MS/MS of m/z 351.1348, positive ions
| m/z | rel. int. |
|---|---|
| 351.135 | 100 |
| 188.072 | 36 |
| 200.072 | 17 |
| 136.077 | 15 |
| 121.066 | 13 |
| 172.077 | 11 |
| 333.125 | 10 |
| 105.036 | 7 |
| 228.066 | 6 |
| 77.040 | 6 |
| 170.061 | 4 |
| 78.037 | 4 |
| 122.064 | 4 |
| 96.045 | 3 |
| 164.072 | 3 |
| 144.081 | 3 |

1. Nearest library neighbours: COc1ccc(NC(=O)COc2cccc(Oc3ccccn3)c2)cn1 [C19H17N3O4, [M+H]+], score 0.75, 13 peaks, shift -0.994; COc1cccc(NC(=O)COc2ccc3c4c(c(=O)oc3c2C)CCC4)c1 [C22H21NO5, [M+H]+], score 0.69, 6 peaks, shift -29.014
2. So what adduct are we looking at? [M+H]+
3. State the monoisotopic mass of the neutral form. 350.1267
4. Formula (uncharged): C20H18N2O4
5. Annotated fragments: 333.125 C20H17N2O3+; 200.072 C12H10NO2+; 188.072 C11H10NO2+; 172.077 C11H10NO+; 136.077 C8H10NO+
6. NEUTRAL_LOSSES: H2O (water) to 333.125
7. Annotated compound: N-(4-methoxyphenyl)-2-[3-(pyridin-2-yloxy)phenoxy]acetamide
8. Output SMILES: COc1ccc(NC(=O)COc2cccc(Oc3ccccn3)c2)cc1
9. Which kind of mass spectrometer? Bruker timsTOF Pro 2
10. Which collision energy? stepped 20/40/60 eV
11. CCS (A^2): 177.4
